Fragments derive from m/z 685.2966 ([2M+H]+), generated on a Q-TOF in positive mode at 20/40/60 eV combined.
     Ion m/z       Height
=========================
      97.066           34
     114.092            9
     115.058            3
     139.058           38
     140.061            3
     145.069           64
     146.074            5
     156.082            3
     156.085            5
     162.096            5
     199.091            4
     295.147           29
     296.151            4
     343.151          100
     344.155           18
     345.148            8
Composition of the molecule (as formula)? C16H26N2O2S2
Fragment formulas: 295.147 C15H23N2O2S+, 145.069 C7H13OS+, 139.058 C8H11S+, 114.092 C6H12NO+, 97.066 C6H9O+
Candidate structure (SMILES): CSC1(CNC(=O)NC(C)Cc2ccc(C)s2)CCOCC1
